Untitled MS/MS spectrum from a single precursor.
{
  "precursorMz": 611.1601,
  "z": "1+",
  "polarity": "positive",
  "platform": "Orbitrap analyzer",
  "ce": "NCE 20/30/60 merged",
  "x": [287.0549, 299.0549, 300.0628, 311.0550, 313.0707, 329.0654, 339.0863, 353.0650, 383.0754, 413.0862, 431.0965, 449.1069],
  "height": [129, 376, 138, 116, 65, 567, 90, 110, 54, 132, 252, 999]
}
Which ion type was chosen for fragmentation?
[M+H]+
Identify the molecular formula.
C27H30O16
Which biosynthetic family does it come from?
Shikimates and Phenylpropanoids > Flavonoids > Flavones
SMILES:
O=c1cc(-c2ccc(O)c(O)c2)oc2c(C3OC(CO)C(O)C(O)C3OC3OC(CO)C(O)C(O)C3O)c(O)cc(O)c12
Name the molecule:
2''-O-beta-L-galactopyranosylorientin
